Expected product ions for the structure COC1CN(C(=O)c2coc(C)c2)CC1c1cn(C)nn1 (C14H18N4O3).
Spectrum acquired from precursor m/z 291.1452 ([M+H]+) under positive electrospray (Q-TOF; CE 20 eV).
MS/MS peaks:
mz 109.0289 intens 1000 C6H5O2+ / mz 124.0757 intens 29 C7H10NO+ / mz 126.0918 intens 245 C7H12NO+ / mz 181.1090 intens 44 C8H13N4O+ / mz 209.1031 intens 51 C9H13N4O2+ / mz 216.0899 intens 35 / mz 231.1135 intens 67 / mz 291.1459 intens 632 C14H19N4O3+
